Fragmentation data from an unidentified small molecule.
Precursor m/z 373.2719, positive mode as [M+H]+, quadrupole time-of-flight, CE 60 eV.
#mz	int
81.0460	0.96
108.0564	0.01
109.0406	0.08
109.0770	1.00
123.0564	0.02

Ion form [M+H]+; neutral M computed as 373.2719 - 1.0073 = 372.2646.
Formula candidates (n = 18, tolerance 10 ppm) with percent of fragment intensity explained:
C17H33FN6O2 -0.7 ppm, 100%
C18H37N4O2P -2.1 ppm, 100%
C20H32N6O +2.3 ppm, 100%
Rather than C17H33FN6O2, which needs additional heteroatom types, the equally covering C20H32N6O is selected (+2.3 ppm, RDBE 8).
Sub-formulas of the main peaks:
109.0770 C6H9N2+, loss of C14H24N4O
109.0406 C5H5N2O+, loss of C15H28N4
81.0460 C4H5N2+, loss of C16H28N4O
Substructures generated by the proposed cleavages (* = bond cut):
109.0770 *Cc1cnn(CC)c1
109.0406 *C(=O)c1cc(C)n(*)n1
Verdict: 1-[1-(butan-2-yl)-5-methyl-1H-pyrazole-3-carbonyl]-4-[(1-ethyl-1H-pyrazol-4-yl)methyl]-1,4-diazepane, formula C20H32N6O, SMILES CCC(C)n1nc(C(=O)N2CCCN(Cc3cnn(CC)c3)CC2)cc1C.
